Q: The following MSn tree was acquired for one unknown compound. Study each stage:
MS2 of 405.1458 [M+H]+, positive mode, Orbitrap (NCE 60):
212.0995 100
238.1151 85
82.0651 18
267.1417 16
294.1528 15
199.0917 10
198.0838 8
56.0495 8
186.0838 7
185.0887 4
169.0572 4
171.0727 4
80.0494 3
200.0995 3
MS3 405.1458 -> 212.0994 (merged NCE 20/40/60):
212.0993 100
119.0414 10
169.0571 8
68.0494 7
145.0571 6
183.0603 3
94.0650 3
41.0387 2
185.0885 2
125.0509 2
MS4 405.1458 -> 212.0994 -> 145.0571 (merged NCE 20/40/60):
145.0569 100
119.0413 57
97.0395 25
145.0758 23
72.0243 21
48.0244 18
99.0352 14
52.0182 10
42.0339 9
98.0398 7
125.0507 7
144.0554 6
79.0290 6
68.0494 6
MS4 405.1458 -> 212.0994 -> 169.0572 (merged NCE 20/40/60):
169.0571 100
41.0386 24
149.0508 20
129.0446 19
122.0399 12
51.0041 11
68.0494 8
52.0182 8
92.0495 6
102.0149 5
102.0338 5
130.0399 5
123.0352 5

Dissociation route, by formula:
C16H18F5N6O+ -(C6H6F3N3O)-> C10H12F2N3+ -(C2H5N)-> C8H7F2N2+
Question: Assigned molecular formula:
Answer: C16H17F5N6O
Question: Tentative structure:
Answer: FC(F)c1cc(N2CCN(Cc3nnc(C(F)(F)F)o3)CC2)nc(C2CC2)n1
